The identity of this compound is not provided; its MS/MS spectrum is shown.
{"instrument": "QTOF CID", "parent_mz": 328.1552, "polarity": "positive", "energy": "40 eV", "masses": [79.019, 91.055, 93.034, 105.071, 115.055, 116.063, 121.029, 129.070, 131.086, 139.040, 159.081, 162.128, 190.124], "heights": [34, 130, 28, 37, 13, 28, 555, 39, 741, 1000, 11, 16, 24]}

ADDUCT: [M+H]+
NEUTRAL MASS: 327.1471
PRECURSOR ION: C19H22NO4+
FRAGMENTS: 139.040 C7H7O3+, 131.086 C10H11+, 121.029 C7H5O2+
FORMULA: C19H21NO4
RDBE: 10
GROUPS: carboxylic acid, amide, benzene ring, furan
SMILES: Cc1ccccc1C1(C(=O)N(C)Cc2cc(C(=O)O)c(C)o2)CC1
